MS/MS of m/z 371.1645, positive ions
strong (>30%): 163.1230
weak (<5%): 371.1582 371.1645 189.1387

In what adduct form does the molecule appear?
[M+H]+
Formulas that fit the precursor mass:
C10H23F5N6OS (-0.5 ppm), C16H31ClO5S (-2.3 ppm), C20H23ClN4O (+3.2 ppm); 44 CHNOPSFCl formulas within 5 ppm
Give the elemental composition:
C20H23ClN4O
Identify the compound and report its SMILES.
n1c2c(cn1C(C)C)CCCC2NC(=O)Cc1c[nH]c2cccc(Cl)c12
Name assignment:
2-(4-chloro-1H-indol-3-yl)-N-[2-(propan-2-yl)-4,5,6,7-tetrahydro-2H-indazol-7-yl]acetamide
Instrument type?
Orbitrap ID-X
Energy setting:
NCE 20%
